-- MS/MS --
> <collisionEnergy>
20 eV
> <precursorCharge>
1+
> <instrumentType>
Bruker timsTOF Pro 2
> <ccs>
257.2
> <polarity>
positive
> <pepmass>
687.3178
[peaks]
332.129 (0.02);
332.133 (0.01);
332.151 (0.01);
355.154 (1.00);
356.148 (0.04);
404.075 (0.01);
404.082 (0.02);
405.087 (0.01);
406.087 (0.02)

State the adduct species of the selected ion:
[2M+Na]+
Provide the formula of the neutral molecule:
C17H21FN4O2
Give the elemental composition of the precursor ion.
C34H42F2N8NaO4+
